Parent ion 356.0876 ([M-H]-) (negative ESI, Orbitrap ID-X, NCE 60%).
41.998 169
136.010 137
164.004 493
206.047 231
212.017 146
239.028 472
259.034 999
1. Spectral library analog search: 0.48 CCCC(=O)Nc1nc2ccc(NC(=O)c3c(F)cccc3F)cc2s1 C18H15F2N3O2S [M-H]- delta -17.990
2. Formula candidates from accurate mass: C18H16FN3O2S (+0.4 ppm), C9H20Cl2F3N5O2 (+0.7 ppm), C10H12FN9O5 (+0.9 ppm), C19H20NO2PS (-1.0 ppm), C23H13F2NO (-4.6 ppm); 52 CHNOPSFCl formulas within 5 ppm
3. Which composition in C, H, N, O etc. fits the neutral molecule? C18H16FN3O2S
4. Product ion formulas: 41.998 CNO-
5. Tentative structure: CCCC(=O)Nc1nc2ccc(NC(=O)c3ccccc3F)cc2s1
